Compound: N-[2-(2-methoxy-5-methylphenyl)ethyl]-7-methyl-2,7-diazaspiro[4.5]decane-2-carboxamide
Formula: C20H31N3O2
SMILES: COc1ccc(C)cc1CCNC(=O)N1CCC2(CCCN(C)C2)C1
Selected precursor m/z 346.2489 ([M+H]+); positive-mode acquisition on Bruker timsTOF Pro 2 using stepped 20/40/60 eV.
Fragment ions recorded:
91.0547 : 3% C7H7+;
110.0970 : 3% C7H12N+;
124.1124 : 6% C8H14N+;
138.1281 : 3% C9H16N+;
149.0965 : 6% C10H13O+;
155.1548 : 10% C9H19N2+;
181.1341 : 66% C10H17N2O+;
346.2498 : 100% C20H32N3O2+
